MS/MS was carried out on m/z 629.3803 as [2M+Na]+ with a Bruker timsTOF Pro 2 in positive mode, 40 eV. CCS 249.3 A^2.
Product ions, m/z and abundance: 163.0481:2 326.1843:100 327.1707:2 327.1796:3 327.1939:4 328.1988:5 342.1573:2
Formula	C17H25N3O2
Fragments	326.1843 C17H25N3NaO2+
Smiles	CCC(Cc1ccc(C)cc1)NC(=O)NC1CCN(C)C1=O
Name	3-(1-methyl-2-oxopyrrolidin-3-yl)-1-[1-(4-methylphenyl)butan-2-yl]urea
